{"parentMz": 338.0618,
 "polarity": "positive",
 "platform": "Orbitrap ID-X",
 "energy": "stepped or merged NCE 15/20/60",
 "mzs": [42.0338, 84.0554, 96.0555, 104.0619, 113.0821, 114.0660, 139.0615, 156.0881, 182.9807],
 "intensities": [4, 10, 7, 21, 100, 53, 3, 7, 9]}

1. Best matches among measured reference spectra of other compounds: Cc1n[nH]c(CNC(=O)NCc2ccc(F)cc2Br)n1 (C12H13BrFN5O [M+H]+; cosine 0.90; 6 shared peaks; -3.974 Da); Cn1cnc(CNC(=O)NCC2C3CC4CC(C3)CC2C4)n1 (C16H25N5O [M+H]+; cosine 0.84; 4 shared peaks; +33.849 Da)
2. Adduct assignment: [M+H]+
3. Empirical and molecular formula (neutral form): C13H16BrN5O
4. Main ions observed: 182.9807 C8H8Br+; 156.0881 C5H10N5O+; 113.0821 C4H9N4+; 104.0619 C8H8+; 96.0555 C4H6N3+; 84.0554 C3H6N3+; 42.0338 C2H4N+
5. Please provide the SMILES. Cc1nc(CNC(=O)NC(C)c2ccc(Br)cc2)n[nH]1
